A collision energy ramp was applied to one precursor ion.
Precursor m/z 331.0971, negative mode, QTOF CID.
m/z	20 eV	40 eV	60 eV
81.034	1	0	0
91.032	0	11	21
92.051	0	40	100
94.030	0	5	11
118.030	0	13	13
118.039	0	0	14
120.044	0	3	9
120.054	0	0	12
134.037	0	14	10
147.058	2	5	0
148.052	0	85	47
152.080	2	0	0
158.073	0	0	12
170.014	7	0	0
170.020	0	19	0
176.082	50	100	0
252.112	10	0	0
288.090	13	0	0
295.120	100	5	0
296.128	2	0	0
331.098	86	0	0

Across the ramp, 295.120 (C16H15N4O2-) is the base peak at the low end and 92.051 (C6H6N-) at the high end.
1. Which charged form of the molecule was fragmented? [M-H]-
2. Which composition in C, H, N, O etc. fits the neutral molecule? C16H17ClN4O2
3. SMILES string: O=C(Nc1ccccc1)C1CCN(c2cn[nH]c(=O)c2Cl)CC1
